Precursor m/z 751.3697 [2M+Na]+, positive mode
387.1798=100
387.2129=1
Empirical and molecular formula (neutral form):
C21H24N4O2
Which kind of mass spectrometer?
Bruker timsTOF Pro 2
Energy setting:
40 eV
CCS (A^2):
280.3
